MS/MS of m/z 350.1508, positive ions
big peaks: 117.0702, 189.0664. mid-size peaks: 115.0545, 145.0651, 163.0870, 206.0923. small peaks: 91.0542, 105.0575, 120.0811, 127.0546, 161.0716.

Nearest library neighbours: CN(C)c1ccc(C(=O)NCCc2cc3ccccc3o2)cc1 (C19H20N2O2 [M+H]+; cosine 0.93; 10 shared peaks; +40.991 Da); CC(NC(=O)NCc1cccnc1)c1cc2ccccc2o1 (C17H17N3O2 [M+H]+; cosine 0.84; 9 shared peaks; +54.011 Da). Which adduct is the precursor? [M+H]+. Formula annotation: C20H19N3O3. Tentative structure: O=C(NCCc1cc2ccccc2o1)c1ccc(N2CCNC2=O)cc1. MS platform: Bruker timsTOF Pro 2. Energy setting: 40 eV. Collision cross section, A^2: 189.1.
